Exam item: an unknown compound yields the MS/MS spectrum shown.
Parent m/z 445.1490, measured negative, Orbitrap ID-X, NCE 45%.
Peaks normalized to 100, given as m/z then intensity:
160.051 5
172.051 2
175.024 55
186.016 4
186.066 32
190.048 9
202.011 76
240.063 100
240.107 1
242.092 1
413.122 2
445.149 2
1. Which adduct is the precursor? [M-H]-
2. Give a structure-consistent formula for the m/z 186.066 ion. C10H8N3O-
3. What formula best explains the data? C22H21F3N4O3
4. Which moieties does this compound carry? amide, methoxy, benzene ring, piperidine, furan, trifluoromethyl
5. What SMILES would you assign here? COc1ccc(C(F)(F)F)cc1NC(=O)C1CCCN(c2ccc(-c3ccco3)nn2)C1
